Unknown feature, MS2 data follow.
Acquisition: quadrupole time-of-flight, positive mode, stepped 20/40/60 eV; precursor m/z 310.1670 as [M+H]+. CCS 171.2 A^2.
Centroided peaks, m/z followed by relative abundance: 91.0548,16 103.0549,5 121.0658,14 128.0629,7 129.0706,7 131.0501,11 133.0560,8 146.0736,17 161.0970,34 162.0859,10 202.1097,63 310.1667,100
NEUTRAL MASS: 309.1590
PRECURSOR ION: C17H20N5O+
FORMULA: C17H19N5O
RDBE: 11
SMILES: COc1ccc(C2CCCN2c2ncnc3c2cnn3C)cc1
NAME: 2-(4-methoxyphenyl)-1-{1-methyl-1H-pyrazolo[3,4-d]pyrimidin-4-yl}pyrrolidine
